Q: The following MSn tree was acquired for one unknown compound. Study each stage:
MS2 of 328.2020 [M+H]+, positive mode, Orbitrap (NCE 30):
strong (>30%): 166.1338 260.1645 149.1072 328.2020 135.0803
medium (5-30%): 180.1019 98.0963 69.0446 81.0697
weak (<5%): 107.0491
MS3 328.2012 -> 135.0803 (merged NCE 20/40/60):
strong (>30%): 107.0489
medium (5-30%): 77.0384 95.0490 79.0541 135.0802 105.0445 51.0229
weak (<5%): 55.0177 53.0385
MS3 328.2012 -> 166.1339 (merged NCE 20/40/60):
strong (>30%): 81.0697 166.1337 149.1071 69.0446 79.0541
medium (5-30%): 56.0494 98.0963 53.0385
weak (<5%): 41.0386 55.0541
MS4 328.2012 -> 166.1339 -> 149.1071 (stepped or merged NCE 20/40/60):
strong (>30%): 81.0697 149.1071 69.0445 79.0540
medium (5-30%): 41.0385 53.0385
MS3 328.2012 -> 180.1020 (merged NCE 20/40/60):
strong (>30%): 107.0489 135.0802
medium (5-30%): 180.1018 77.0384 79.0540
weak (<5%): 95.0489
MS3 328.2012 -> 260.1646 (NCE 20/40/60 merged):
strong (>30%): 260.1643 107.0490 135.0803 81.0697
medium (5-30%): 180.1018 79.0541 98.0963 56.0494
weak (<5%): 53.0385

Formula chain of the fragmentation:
C19H26N3O2+ -(C10H15N3O)-> C9H11O+
C19H26N3O2+ -(C10H10O2)-> C9H16N3+ -(H3N)-> C9H13N2+
C19H26N3O2+ -(C9H12N2)-> C10H14NO2+
C19H26N3O2+ -(C3H4N2)-> C16H22NO2+
1. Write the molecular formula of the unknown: C19H25N3O2
2. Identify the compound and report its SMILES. n1cccn1C1CCC(NC(=O)Cc2ccc(OCC)cc2)CC1
3. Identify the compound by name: 2-(4-ethoxyphenyl)-N-[4-(1H-pyrazol-1-yl)cyclohexyl]acetamide
